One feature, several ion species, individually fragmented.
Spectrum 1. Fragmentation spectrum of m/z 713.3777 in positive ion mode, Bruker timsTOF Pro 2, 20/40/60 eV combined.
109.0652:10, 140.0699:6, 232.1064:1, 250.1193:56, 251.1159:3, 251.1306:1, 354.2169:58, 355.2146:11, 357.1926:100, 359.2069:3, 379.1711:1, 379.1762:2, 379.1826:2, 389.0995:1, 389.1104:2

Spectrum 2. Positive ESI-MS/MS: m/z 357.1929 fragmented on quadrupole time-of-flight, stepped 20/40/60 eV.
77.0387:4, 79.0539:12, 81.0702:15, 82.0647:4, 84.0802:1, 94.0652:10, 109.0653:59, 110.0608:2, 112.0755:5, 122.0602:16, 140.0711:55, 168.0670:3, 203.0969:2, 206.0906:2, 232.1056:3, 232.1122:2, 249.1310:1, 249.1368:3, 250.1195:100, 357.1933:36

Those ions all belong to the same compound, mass 356.1852 from 713.3777 as [2M+H]+; 356.1856 from 357.1929 as [M+H]+.
Formula: C19H24N4O3
Fragments: from the [M+H]+ precursor, 122.0602 C7H8NO+, 109.0653 C7H9O+, 94.0652 C6H8N+, 81.0702 C6H9+, 79.0539 C6H7+
Name: 4-(3-cyclopropyl-1,2,4-oxadiazol-5-yl)-1-[1-(2-methylcyclopent-1-ene-1-carbonyl)azetidin-3-yl]pyrrolidin-2-one
Smiles: CC1=C(C(=O)N2CC(N3CC(c4nc(C5CC5)no4)CC3=O)C2)CCC1
